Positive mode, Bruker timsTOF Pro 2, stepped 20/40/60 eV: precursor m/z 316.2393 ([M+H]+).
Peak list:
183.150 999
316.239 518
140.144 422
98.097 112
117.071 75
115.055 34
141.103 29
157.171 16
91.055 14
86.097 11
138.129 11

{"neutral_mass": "315.2311", "precursor_ion": "C19H30N3O+", "fragments": "183.150 C10H19N2O+, 140.144 C9H18N+, 117.071 C9H9+, 115.055 C9H7+, 98.097 C6H12N+", "formula": "C19H29N3O", "rdbe": "7", "groups": "tertiary amine, urea, benzene ring, piperidine", "smiles": "c1cccc2c1CC(NC(=O)NCC1CCN(CCC)CC1)C2"}
